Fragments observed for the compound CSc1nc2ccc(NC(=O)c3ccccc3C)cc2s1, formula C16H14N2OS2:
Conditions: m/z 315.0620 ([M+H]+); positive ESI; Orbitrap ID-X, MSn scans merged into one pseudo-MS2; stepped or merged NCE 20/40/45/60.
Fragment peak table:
s (above 30% of base peak)	315.0620 [C16H15N2OS2+], 119.0490 [C8H7O+], 91.0541 [C7H7+], 65.0385
m (5-30%)	198.0042, 182.9807, 109.0647
w (below 5%)	180.9889 [C7H5N2S2+], 222.9996 [C9H7N2OS2+], 63.0229, 41.0386, 207.9760 [C8H4N2OS2+]
